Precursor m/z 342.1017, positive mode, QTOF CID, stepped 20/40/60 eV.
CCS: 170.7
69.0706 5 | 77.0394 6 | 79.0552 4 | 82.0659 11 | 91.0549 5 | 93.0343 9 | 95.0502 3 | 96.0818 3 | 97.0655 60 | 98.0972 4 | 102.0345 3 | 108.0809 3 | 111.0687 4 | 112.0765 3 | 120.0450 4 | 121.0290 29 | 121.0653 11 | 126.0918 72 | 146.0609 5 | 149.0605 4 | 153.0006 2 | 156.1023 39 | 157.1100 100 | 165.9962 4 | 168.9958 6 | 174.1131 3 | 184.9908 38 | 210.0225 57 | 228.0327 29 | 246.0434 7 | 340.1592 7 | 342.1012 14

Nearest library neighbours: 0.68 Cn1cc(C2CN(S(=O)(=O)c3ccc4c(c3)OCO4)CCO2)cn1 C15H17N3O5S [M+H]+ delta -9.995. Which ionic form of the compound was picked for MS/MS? [M+H]+. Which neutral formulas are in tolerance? C15H19NO6S (+3.3 ppm), C10H17ClF5N3O2 (+4.3 ppm), C10H19F4NO5S (+7.1 ppm), C13H16ClF4N3O (+7.7 ppm), C19H11N5O2 (+9.2 ppm); 76 CHNOPSFCl formulas within 10 ppm. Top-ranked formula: C15H19NO6S. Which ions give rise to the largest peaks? 157.1100 C8H15NO2+, 126.0918 C7H12NO+, 97.0655 C6H9O+. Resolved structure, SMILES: O=C(O)c1ccccc1S(=O)(=O)N1CCOC2(CCOCC2)C1.
